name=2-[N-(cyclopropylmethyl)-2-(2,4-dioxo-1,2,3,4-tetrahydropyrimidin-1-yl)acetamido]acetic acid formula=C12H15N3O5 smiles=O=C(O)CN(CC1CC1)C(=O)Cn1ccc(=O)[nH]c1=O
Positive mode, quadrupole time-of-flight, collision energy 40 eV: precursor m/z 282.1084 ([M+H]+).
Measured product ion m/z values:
high (>30%):
82.0292 125.0353
mid (5-30%):
153.0299
low (<5%):
130.0880
